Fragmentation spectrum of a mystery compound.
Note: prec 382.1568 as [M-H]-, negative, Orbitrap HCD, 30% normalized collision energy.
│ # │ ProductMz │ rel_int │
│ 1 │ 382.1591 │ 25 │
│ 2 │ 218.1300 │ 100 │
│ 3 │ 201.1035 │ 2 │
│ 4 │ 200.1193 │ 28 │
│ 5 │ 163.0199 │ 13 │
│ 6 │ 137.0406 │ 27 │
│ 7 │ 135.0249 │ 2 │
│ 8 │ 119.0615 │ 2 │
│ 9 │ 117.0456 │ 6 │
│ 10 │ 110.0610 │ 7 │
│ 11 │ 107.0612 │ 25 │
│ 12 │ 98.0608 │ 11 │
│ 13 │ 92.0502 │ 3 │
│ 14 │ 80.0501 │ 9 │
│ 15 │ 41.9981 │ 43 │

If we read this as [M-H]-, the neutral should be 382.1568 + 1.0073 = 383.1641 Da.
With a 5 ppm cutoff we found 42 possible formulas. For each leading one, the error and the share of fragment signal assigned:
C21H22FN3O3 -1.2 ppm, 100%
C14H19F2N9O2 +2.9 ppm, 100%
C18H23F2N3O4 -4.1 ppm, 100%
No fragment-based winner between C21H22FN3O3 and C14H19F2N9O2; C21H22FN3O3 is assigned (-1.2 ppm, RDBE 12).
Taking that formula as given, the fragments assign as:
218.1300 C12H16N3O-, loss of C9H5FO2
200.1193 C12H14N3-, loss of C9H7FO3
163.0199 C9H4FO2-, loss of C12H17N3O
137.0406 C8H6FO-, loss of C13H15N3O2
107.0612 C6H7N2-, loss of C15H14FNO3
98.0608 C5H8NO-, loss of C16H13FN2O2
41.9981 CNO-, loss of C20H21FN2O2; cyanate
Substructures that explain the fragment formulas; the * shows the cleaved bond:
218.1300 *Nc1ccccc1N1CCC(C(N)=O)CC1
163.0199 *C(=O)C1Cc2cc(F)ccc2O1
137.0406 *C1Cc2cc(F)ccc2O1
Hence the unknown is N(C(=O)C1Cc2cc(F)ccc2O1)c1ccccc1N1CCC(C(N)=O)CC1, corresponding to C21H22FN3O3.
Spatial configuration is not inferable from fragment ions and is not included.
